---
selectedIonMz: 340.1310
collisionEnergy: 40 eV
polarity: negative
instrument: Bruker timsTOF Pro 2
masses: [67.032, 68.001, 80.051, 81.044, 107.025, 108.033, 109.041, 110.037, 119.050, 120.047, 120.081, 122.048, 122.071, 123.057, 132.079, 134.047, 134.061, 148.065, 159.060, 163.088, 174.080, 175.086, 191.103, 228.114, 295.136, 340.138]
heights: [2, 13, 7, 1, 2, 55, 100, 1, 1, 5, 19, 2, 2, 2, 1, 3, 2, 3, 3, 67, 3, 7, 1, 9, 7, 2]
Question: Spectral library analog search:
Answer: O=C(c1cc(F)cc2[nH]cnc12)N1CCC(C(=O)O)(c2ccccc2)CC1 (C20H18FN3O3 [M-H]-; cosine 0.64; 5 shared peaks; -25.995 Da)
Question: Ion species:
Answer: [M-H]-
Question: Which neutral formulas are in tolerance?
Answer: C11H16F5N7 (-1.3 ppm), C18H19N3O4 (+2.1 ppm), C21H18F3N (-2.5 ppm), C12H20N7O3P (+5.1 ppm), C11H24N3O7P (+9.1 ppm); 55 CHNOPSFCl formulas within 10 ppm
Question: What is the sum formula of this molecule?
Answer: C18H19N3O4
Question: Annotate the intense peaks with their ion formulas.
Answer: 163.088 C9H11N2O-; 120.081 C8H10N-; 109.041 C5H5N2O-; 108.033 C5H4N2O-; 68.001 C2N2O-
Question: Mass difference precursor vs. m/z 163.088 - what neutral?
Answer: C9H7NO3
Question: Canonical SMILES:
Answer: O=C(O)c1cccc(C(=O)N2CCCC(c3noc(C4CC4)n3)C2)c1
